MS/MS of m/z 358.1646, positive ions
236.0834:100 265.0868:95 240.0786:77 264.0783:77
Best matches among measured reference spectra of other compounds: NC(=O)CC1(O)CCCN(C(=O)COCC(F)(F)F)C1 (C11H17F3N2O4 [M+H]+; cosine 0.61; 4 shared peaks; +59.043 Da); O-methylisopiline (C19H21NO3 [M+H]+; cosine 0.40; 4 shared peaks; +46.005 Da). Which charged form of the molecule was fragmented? [M+H]+. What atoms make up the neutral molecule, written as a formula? C20H23NO5. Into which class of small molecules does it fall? Aporphines. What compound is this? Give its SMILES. COc1cc2c(cc1O)CC1c3c(cc(OC)c(OC)c3-2)CC[N+]1(C)[O-]. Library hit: Rogersine beta-N-oxide. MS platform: Orbitrap ID-X. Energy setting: 60% (normalized).
